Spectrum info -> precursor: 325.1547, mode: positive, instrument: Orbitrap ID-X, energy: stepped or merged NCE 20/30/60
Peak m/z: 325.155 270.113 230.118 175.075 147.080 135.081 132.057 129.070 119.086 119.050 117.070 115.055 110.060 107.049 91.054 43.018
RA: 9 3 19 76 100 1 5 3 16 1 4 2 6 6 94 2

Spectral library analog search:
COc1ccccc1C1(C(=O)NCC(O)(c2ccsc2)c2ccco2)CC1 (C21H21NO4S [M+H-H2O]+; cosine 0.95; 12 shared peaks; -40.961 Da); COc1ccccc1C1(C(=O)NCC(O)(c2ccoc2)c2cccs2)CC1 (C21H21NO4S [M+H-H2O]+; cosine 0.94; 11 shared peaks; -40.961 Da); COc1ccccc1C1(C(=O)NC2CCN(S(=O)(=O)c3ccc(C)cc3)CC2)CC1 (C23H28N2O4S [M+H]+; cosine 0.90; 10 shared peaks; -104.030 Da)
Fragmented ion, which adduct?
[M+H]+
Based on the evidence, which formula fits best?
C19H20N2O3
Major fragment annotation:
175.075 C11H11O2+; 147.080 C10H11O+; 91.054 C7H7+
Assigned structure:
c1cc(OC2CN(C(=O)C3(c4ccccc4OC)CC3)C2)ccn1
